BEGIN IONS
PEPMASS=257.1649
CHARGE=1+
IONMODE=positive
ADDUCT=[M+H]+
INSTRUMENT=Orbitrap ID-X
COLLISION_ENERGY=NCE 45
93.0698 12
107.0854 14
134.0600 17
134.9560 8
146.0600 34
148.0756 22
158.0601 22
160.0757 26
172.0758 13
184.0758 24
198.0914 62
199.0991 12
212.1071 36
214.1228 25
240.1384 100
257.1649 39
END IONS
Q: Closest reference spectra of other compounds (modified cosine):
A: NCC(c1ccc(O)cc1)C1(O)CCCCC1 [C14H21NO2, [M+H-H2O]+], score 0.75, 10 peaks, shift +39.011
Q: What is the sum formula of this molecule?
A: C16H20N2O
Q: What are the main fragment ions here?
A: 240.1384 C16H18NO+, 212.1071 C14H14NO+, 198.0914 C13H12NO+
Q: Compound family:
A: Phenanthrolines
Q: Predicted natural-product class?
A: Alkaloids / Pseudoalkaloids / Terpenoid alkaloids
Q: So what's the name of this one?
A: huperzine b
Q: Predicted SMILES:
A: N1CCCC2C3C=C(C)CC12c1ccc(=O)[nH]c1C3
